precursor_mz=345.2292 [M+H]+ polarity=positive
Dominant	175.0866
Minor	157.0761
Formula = C19H28N4O2
Smiles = CC(C)C(=O)NC1CCCN(C(=O)c2cccnc2N2CCCC2)C1
Instrument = Orbitrap ID-X
Collision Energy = 30% (normalized)
